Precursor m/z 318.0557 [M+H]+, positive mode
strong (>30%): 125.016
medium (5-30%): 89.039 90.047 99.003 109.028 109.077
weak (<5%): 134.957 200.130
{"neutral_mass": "317.0489", "formula": "C13H16ClNO4S", "precursor_ion": "C13H17ClNO4S+", "diagnostic_ions": "125.016 = chlorobenzyl", "groups": "carboxylic acid, sulfonamide, benzene ring, pyrrolidine, aryl chloride", "name": "(2S)-1-(2-chloro-5-methylbenzenesulfonyl)-2-methylpyrrolidine-2-carboxylic acid", "smiles": "Cc1ccc(Cl)c(S(=O)(=O)N2CCCC2(C)C(=O)O)c1", "instrument": "Bruker timsTOF Pro 2", "collision_energy": "60 eV", "ccs": "172.8"}
